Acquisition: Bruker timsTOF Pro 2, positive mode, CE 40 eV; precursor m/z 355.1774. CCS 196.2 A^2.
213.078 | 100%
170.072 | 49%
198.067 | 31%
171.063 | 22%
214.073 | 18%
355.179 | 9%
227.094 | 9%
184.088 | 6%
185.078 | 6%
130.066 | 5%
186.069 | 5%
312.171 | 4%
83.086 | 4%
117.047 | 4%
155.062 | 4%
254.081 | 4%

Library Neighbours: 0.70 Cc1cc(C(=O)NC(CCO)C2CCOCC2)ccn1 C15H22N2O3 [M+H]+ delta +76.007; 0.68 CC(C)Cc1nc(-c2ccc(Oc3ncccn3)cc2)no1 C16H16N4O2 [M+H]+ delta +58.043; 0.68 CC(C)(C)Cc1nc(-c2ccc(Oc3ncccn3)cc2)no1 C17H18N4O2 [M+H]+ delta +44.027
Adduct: [M+H]+
Neutral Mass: 354.1692
Formula: C19H22N4O3
Fragments: 227.094 C12H11N4O+; 213.078 C11H9N4O+; 155.062 C10H7N2+; 117.047 C7H5N2+; 83.086 C6H11+
Name: 4,4-dimethyl-1-{3-[4-(pyrimidin-2-yloxy)phenyl]-1,2,4-oxadiazol-5-yl}pentan-2-ol
Smiles: CC(C)(C)CC(O)Cc1nc(-c2ccc(Oc3ncccn3)cc2)no1
